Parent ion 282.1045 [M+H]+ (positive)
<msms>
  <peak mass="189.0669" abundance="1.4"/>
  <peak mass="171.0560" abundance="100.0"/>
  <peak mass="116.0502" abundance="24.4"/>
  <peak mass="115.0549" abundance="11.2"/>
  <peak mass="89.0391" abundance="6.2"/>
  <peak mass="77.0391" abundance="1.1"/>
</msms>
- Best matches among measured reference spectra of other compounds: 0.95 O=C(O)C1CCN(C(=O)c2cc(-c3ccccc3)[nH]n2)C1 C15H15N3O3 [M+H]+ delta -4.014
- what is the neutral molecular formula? C16H12FN3O
- Which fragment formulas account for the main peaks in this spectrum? 171.0560 C10H7N2O+
- Top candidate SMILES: O=C(Nc1ccccc1F)c1cc(-c2ccccc2)[nH]n1
- Assigned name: N-(2-fluorophenyl)-5-phenyl-1H-pyrazole-3-carboxamide
- Instrument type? Bruker timsTOF Pro 2
- Which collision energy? 20/40/60 eV combined
- CCS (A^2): 164.4
